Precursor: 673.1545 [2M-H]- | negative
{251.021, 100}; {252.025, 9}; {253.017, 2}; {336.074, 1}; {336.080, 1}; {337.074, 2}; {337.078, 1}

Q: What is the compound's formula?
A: C13H15ClF3N3O2
Q: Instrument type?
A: Bruker timsTOF Pro 2
Q: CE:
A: 40 eV
Q: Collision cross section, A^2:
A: 250.5
